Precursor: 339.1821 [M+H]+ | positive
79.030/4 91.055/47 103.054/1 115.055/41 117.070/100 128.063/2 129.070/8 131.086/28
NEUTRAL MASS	338.1743
FORMULA	C19H22N4O2
PRECURSOR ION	C19H23N4O2+
FRAGMENTS	131.086 C10H11+; 129.070 C10H9+; 117.070 C9H9+; 115.055 C9H7+; 91.055 C7H7+; 79.030 C4H3N2+
RDBE	11
SMILES	CC(C)C1CC(CNC(=O)c2nccnc2C(N)=O)c2ccccc21
INSTRUMENT	Bruker timsTOF Pro 2
COLLISION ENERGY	60 eV
CCS	177.8
